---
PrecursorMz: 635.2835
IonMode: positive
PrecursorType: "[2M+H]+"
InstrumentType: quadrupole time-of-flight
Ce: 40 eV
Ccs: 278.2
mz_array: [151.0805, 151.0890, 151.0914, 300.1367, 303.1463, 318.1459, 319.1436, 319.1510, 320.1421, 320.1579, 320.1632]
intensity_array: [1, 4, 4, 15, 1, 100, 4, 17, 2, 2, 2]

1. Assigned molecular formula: C16H19N3O4
2. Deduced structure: CCn1nc(C)c(C(=O)Nc2ccc(C(=O)O)c(OC)c2)c1C
